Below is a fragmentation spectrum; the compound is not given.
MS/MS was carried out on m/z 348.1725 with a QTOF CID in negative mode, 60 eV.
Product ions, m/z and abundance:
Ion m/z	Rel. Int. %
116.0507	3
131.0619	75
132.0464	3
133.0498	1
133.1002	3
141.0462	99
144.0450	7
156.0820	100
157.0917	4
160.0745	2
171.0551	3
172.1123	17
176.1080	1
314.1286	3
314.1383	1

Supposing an [M-H]- ion, M works out to 348.1725 + 1.0073 = 349.1798 Da.
39 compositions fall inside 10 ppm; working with C21H23N3O2 (+2.1 ppm; RDBE 12).
Diagnostic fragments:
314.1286 C20H16N3O-, loss of CH6O
172.1123 C12H14N-, loss of C9H8N2O2
171.0551 C10H7N2O-, loss of C11H15NO
157.0917 C11H11N-, loss of C10H11N2O2
156.0820 C11H10N-, loss of C10H12N2O2
144.0450 C9H6NO-, loss of C12H16N2O
141.0462 C9H5N2-, loss of C12H17NO2
131.0619 C8H7N2-, loss of C13H15NO2
Answer: C21H23N3O2, CC(C)(C)c1ccc(C(=O)NCC(=O)Nc2ccccc2CC#N)cc1
